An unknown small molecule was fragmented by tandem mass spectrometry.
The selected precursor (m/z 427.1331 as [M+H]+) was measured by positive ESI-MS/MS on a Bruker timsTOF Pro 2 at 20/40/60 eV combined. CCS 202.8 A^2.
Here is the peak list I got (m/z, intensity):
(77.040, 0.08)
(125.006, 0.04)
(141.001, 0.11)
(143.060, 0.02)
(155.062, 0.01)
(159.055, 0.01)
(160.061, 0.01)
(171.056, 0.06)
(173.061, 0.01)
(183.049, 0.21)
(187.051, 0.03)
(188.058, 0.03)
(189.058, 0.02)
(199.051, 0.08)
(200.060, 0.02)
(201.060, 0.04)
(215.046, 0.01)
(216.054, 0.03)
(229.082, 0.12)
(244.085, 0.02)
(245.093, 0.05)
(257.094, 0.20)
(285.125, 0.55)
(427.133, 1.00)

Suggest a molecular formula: C22H22N2O5S. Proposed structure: n1c(-c2ccc3c(c2)OCCCO3)ccc(=O)n1CCCS(=O)(=O)c1ccccc1.
